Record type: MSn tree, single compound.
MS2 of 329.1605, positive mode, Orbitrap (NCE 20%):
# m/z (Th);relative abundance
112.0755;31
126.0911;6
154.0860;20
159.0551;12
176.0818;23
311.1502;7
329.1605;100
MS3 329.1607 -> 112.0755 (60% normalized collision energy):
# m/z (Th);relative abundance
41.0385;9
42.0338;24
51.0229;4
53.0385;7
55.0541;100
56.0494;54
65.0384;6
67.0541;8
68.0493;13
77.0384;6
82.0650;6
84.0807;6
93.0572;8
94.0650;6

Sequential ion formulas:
C17H21N4O3+ -(C11H11N3O2)-> C6H10NO+
Adduct	[M+H]+
Formula	C17H20N4O3
Smiles	CC(=O)N1CCC(C(=O)NCc2nccnc2-c2ccco2)CC1
